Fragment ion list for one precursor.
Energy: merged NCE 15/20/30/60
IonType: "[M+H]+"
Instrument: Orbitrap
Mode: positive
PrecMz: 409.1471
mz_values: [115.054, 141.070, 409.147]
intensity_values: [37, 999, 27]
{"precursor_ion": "C22H19F2N4O2+", "formula": "C22H18F2N4O2", "smiles": "CN(Cc1cccc2ccccc12)C(=O)c1ncn(-c2ccc(OC(F)F)cc2)n1"}
